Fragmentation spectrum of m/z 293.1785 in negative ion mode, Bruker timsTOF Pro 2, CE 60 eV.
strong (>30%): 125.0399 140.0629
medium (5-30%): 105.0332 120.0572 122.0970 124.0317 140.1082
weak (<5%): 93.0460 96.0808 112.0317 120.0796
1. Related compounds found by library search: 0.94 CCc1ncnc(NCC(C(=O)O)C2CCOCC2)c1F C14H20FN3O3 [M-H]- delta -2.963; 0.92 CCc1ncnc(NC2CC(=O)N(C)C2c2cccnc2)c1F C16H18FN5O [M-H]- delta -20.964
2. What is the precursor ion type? [M-H]-
3. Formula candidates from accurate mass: C15H23FN4O (+0.6 ppm), C15H31FS2 (+2.2 ppm), C14H30O4S (-2.4 ppm), C13H28FN2O2P (-5.0 ppm), C14H27FO5 (+5.2 ppm); 15 CHNOPSFCl formulas within 10 ppm
4. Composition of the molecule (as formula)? C15H23FN4O
5. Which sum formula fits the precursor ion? C15H22FN4O-
6. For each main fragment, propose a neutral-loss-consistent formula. 140.1082 C8H14NO-, 140.0629 C6H7FN3-, 124.0317 C5H3FN3-, 122.0970 C8H12N-, 120.0572 C6H6N3-, 112.0317 C4H3FN3-
7. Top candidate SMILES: CCc1ncnc(NCCC(=O)NC2CCCCC2)c1F
